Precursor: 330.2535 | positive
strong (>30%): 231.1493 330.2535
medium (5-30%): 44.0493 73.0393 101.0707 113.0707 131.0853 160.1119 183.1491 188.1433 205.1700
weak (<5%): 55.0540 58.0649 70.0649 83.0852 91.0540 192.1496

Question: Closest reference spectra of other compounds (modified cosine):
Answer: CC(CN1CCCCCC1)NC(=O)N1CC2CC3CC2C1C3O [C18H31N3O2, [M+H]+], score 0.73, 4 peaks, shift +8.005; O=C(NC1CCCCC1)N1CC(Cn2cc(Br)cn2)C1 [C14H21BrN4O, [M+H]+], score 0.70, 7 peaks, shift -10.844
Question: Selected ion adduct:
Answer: [M+H]+
Question: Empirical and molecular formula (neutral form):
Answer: C20H31N3O
Question: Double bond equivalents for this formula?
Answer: 7
Question: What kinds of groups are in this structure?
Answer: tertiary amine; urea; benzene ring; pyrrolidine
Question: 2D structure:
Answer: O=C(NCCCN1CCC(c2ccccc2)C1)NC1CCCCC1
Question: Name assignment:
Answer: 1-cyclohexyl-3-[3-(3-phenylpyrrolidin-1-yl)propyl]urea
Question: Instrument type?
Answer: Orbitrap ID-X
Question: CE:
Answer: NCE 20/30/60 merged
